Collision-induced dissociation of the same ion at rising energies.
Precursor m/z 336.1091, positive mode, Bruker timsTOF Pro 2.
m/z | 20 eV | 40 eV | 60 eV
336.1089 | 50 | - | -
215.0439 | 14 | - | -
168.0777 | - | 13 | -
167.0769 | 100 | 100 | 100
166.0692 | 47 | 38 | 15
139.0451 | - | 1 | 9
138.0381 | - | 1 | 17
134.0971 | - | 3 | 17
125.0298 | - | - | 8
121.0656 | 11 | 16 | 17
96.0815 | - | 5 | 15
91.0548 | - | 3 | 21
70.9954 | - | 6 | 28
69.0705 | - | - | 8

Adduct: [M+H]+
Fragments: 215.0439 C9H13NOS2+, 167.0769 C9H13NS+, 166.0692 C9H12NS+, 138.0381 C7H8NS+, 121.0656 C8H9O+, 91.0548 C7H7+
Formula: C17H21NO2S2
Smiles: COc1cccc(CS(=O)Cc2csc(C3CCCC3)n2)c1
Name: 2-cyclopentyl-4-{[(3-methoxyphenyl)methanesulfinyl]methyl}-1,3-thiazole
